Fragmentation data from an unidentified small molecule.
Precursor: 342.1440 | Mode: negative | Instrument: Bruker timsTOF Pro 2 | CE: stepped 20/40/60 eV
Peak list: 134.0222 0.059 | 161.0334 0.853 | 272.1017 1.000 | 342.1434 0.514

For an [M-H]- ion, the uncharged species has mass 342.1440 + 1.0073 = 343.1513 Da.
We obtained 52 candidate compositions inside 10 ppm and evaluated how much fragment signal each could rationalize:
C16H20F3N3O2 +1.5 ppm, 100%
C14H17N9O2 +2.2 ppm, 100%
C13H21N5O6 +6.1 ppm, 100%
While C16H20F3N3O2 and C14H17N9O2 explain an equal share of the peaks, the assignment goes to C16H20F3N3O2 (+1.5 ppm, RDBE 7).
Fragment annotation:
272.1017 C12H13F3N3O-, loss of C4H6O
161.0334 C6H4F3N2-, loss of C10H15NO2
Substructure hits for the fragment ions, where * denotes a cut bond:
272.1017 *N1CCCCC1C(=O)Nc1cc(C(F)(F)F)ccn1
161.0334 *Nc1cc(C(F)(F)F)ccn1
The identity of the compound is CCCC(=O)N1CCCCC1C(=O)Nc1cc(C(F)(F)F)ccn1, formula C16H20F3N3O2.
